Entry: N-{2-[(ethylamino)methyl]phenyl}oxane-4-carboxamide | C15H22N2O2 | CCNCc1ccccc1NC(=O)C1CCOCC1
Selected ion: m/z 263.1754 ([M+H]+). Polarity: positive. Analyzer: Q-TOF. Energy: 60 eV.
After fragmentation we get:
peak 77.039 12 C6H5+
peak 78.034 2 C5H4N+
peak 79.055 9 C6H7+
peak 85.065 3 C5H9O+
peak 91.055 9 C7H7+
peak 106.066 100 C7H8N+
peak 130.065 4 C9H8N+
peak 144.083 3 C10H10N+
